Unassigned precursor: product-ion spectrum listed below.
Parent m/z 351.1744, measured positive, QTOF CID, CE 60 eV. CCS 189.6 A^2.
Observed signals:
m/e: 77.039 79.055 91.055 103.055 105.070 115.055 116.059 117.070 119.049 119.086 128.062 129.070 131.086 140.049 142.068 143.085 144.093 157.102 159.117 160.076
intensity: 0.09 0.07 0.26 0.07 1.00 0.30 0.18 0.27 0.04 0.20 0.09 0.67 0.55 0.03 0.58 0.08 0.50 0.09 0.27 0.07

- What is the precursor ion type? [M+H]+
- What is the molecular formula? C18H26N2O3S
- Output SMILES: Cc1ccc(C2CC(C)N(C(=O)N(C)C3CCS(=O)(=O)C3)C2)cc1
